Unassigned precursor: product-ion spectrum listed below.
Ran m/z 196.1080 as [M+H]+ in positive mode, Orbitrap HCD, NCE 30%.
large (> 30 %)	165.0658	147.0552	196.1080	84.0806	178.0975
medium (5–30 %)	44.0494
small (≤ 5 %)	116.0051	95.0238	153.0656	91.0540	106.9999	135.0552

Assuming [M+H]+, what neutral mass results? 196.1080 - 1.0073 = 195.1007 Da.
Tolerance 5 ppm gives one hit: C9H13N3O2, mass error -0.3 ppm, RDBE 5.
Sub-formulas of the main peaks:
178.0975 C9H12N3O+, loss of water (H2O)
165.0658 C8H9N2O2+, loss of methylamine (CH5N)
153.0656 C7H9N2O2+, loss of C2H5N
147.0552 C8H7N2O+, loss of CH7NO
95.0238 C4H3N2O+, loss of C5H11NO
84.0806 C5H10N+, loss of C4H4N2O2
44.0494 C2H6N+, loss of C7H8N2O2
Cleaved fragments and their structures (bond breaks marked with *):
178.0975 *C(=O)c1cc(C2CCCN2C)[nH]n1
165.0658 *CCCC(*)c1cc(C(=O)O)n[nH]1
153.0656 *CCC(*)c1cc(C(=O)O)n[nH]1
95.0238 *C(=O)c1cc(*)[nH]n1
The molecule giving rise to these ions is CN1CCCC1c1cc(C(=O)O)n[nH]1 (C9H13N3O2).
